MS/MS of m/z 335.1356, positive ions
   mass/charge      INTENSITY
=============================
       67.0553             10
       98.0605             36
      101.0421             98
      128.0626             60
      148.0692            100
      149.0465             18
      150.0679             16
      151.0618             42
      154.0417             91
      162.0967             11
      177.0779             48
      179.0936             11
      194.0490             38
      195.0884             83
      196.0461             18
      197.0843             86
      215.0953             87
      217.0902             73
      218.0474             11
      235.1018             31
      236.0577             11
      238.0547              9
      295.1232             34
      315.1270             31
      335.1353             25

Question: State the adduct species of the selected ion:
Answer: [M+H]+
Question: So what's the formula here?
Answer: C13H20F2N4O2S
Question: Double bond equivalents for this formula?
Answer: 5
Question: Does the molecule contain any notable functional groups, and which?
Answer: urea; thioether; pyrazole
Question: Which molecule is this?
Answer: 3-[3-(difluoromethyl)-1-methyl-1H-pyrazol-4-yl]-1-[2-(thian-4-yloxy)ethyl]urea
Question: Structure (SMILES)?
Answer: Cn1cc(NC(=O)NCCOC2CCSCC2)c(C(F)F)n1
Question: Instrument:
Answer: Bruker timsTOF Pro 2
Question: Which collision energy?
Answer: 20/40/60 eV combined
Question: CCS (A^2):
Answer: 177.7
